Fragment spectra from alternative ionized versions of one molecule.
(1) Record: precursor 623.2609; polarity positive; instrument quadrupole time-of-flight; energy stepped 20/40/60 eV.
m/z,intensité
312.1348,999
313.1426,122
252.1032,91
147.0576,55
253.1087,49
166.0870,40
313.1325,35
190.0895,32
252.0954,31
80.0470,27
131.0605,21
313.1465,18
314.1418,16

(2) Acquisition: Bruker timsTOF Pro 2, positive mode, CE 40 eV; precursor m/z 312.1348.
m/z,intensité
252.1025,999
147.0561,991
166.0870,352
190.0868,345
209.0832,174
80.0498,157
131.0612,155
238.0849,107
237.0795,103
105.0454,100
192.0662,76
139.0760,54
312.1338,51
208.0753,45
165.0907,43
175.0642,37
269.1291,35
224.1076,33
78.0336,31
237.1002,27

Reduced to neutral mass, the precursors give 311.1268 from 623.2609 as [2M+H]+, 311.1275 from 312.1348 as [M+H]+.
formula	C17H17N3O3
fragments	from the [2M+H]+ precursor, 312.1348 C17H18N3O3+, 252.1032 C16H14NO2+, 166.0870 C9H12NO2+
smiles	COc1cc(C)c2c(c1)OC1(c3cccnc3)CC2NC(=O)N1
